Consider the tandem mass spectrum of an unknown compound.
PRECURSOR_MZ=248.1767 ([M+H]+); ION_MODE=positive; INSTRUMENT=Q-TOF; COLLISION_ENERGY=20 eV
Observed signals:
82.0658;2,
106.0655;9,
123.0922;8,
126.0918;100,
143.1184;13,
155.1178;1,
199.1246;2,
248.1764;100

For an [M+H]+ ion, the uncharged species has mass 248.1767 - 1.0073 = 247.1694 Da.
5 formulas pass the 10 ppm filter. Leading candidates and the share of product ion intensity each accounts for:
C11H22FN3O2 -0.7 ppm, 83%
C12H26NO2P -2.8 ppm, 74%
C13H26ClNO -3.5 ppm, 0%
C14H21N3O +3.9 ppm, 96%
C11H25N3OS -9.7 ppm, 83%
best_formula=C14H21N3O ppm_error=+3.9 rdbe=6
Proposed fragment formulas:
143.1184 C7H15N2O+, loss of C7H7N
126.0918 C7H12NO+, loss of C7H10N2
123.0922 C7H11N2+, loss of C7H11NO
106.0655 C7H8N+, loss of C7H14N2O
Substructure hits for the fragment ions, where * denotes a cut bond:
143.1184 *NC(=O)CC1CCN(C)C1
126.0918 *C(=O)CC1CCN(C)C1
123.0922 *NCCc1ccccn1
106.0655 *CCc1ccccn1
Pretty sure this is CN1CCC(CC(=O)NCCc2ccccn2)C1 - formula checks out as C14H21N3O.
Similar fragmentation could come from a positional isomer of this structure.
